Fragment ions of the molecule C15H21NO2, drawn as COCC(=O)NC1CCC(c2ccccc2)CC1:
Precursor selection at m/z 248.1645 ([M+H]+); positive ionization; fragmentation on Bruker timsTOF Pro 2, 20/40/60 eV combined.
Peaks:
79.055 28
81.070 66
90.055 232
91.055 999
115.055 56
117.071 107
159.118 76
248.166 234
